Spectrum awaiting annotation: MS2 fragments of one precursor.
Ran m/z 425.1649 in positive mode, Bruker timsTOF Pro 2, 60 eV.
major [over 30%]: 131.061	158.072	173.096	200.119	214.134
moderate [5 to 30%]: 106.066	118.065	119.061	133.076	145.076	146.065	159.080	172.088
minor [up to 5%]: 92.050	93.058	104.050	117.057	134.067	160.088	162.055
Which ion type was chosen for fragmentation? [M+H]+
Neutral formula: C22H24N4O3S
Give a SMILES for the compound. CC(C)(C)c1cc(NS(=O)(=O)c2ccc3c(c2)CCC(=O)N3)n(-c2ccccc2)n1
